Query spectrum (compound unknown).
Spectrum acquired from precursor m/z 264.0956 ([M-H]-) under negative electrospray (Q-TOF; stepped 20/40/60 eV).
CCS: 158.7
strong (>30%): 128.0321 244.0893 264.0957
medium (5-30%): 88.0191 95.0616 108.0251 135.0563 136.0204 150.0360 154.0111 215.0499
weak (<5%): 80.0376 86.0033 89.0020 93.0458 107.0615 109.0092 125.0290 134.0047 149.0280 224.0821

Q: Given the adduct [M-H]-, what is the neutral mass? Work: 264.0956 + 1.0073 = 265.1029 Da.
10 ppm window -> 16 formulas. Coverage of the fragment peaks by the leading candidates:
C5H15ClF3N7 -0.3 ppm, 85%
C13H13F2N3O +0.8 ppm, 99%
C10H14F3N3O2 -3.5 ppm, 73%
m/z 86.0033 -> C6N- (from C13H13F2N3O); no match within C5H15ClF3N7.
Best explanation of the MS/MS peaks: C13H13F2N3O (+0.8 ppm, RDBE 8).
Subformula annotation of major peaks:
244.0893 C13H11FN3O-, loss of hydrogen fluoride (FH)
215.0499 C11H6FN3O-, loss of C2H6F
154.0111 C7H2F2NO-, loss of C6H10N2
150.0360 C8H5FNO-, loss of C5H7FN2
136.0204 C7H3FNO-, loss of C6H9FN2
135.0563 C7H7N2O-, loss of C6H5F2N
128.0321 C6H4F2N-, loss of C7H8N2O
108.0251 C6H3FN-, loss of C7H9FN2O
95.0616 C5H7N2-, loss of C8H5F2NO
Product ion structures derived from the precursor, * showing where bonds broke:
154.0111 *C(=O)Nc1cc(F)ccc1F
135.0563 *C(=O)Cn1ccnc1CC
128.0321 *Nc1cc(F)ccc1F
95.0616 *n1ccnc1CC
So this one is N-(2,5-difluorophenyl)-2-(2-ethyl-1H-imidazol-1-yl)acetamide, C13H13F2N3O, with SMILES CCc1nccn1CC(=O)Nc1cc(F)ccc1F.
